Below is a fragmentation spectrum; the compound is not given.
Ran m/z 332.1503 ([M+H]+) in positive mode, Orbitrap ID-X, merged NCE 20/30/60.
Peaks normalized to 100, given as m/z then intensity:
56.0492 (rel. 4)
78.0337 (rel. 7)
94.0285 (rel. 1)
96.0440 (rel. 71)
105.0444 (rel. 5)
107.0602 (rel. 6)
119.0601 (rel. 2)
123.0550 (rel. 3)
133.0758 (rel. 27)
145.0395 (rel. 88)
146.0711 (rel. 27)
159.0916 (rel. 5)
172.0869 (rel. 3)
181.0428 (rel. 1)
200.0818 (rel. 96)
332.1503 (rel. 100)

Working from [M+H]+: M = 332.1503 - 1.0073 = 331.1430 Da.
Considering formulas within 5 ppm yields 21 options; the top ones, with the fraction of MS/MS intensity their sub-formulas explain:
C19H17N5O -0.9 ppm, 100%
C11H21N7O3S +1.1 ppm, 46%
C11H19ClFN9 -1.7 ppm, 77%
C16H18FN5O2 -4.3 ppm, 100%
Parsimony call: C19H17N5O (-0.9 ppm, RDBE 14) beats C16H18FN5O2, which covers the fragments equally but needs more heteroatom kinds.
The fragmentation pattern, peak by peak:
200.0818 C11H10N3O+, loss of C8H8N2
159.0916 C10H11N2+, loss of C9H7N3O
146.0711 C8H8N3+, loss of C11H10N2O
145.0395 C8H5N2O+, loss of C11H13N3
133.0758 C8H9N2+, loss of C11H9N3O
Cleavage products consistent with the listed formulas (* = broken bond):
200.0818 *C1CN(c2cc(=O)n3ccccc3n2)C1
145.0395 *c1cc(=O)n2ccccc2n1
133.0758 *n1c(C)nc2ccccc21
This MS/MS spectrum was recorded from Cc1nc2ccccc2n1C1CN(c2cc(=O)n3ccccc3n2)C1, which has the formula C19H17N5O.
